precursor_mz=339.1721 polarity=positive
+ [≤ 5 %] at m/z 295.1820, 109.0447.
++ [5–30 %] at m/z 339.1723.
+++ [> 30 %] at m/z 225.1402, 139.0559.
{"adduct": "[M+H]+", "neutral_mass": "338.1642", "formula": "C17H23FN2O4", "fragments": "295.1820 C16H24FN2O2+, 225.1402 C12H18FN2O+, 139.0559 C8H8FO+", "groups": "carboxylic acid; amide; methoxy; tertiary amine; benzene ring; piperazine; aryl fluoride", "smiles": "CCC(C(=O)O)C(=O)N1CCN(Cc2cc(F)ccc2OC)CC1", "name": "2-{4-[(5-fluoro-2-methoxyphenyl)methyl]piperazine-1-carbonyl}butanoic acid", "instrument": "Bruker timsTOF Pro 2", "collision_energy": "20 eV", "ccs": "178.0"}
